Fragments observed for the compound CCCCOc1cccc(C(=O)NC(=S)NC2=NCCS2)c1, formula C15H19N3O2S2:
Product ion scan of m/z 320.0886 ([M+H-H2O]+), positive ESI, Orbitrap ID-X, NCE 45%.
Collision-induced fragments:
58.9949: 3 "C2H3S+"
59.9902: 3 "CH2NS+"
86.0057: 54 "C3H4NS+"
120.0442: 15 "C7H6NO+"
144.9887: 37 "C4H5N2S2+"
176.1070: 44 "C11H14NO+"
179.0273: 2 "C8H7N2OS+"
184.9933: 9
205.0429: 20 "C10H9N2OS+"
235.0899: 5 "C12H15N2OS+"
261.1054: 100
264.0258: 12 "C11H10N3OS2+"
320.0882: 33 "C15H18N3OS2+"
